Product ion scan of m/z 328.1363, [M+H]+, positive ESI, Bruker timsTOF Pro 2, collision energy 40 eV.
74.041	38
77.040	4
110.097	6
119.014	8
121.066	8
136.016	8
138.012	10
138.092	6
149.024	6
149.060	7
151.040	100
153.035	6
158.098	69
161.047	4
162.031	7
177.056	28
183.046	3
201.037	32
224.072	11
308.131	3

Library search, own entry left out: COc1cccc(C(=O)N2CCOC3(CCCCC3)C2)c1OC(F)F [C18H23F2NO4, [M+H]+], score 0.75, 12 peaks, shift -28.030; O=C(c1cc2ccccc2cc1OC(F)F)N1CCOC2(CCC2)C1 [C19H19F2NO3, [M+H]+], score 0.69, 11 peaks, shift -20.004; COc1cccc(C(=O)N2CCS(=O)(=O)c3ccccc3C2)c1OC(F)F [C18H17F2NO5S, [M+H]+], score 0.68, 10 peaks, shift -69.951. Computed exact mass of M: 327.1282. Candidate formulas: C10H23FN5O2PS (-1.2 ppm), C16H19F2NO4 (+2.5 ppm), C16H20ClF2N3 (-7.2 ppm), C7H18F5N7S (+7.8 ppm); 46 CHNOPSFCl formulas within 10 ppm. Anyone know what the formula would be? C16H19F2NO4. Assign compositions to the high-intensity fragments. 224.072 C11H11FNO3+, 201.037 C9H7F2O3+, 162.031 C9H6O3+. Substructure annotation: amide, methoxy, benzene ring, morpholine. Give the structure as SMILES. COc1cccc(C(=O)N2CCOC3(CCC3)C2)c1OC(F)F.
